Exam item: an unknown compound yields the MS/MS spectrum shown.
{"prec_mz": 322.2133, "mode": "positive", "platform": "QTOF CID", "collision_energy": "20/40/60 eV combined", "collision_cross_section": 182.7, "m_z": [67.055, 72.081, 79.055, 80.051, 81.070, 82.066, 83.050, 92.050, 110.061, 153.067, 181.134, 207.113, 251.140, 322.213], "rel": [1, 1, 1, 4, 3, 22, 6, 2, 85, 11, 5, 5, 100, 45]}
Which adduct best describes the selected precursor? [M+H]+
Which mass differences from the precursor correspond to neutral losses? C4H9N (pyrrolidine) to 251.140
Which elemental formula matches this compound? C17H27N3O3
Structure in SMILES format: O=C(NCC(c1ccco1)N1CCCC1)NC1CCC(O)CC1
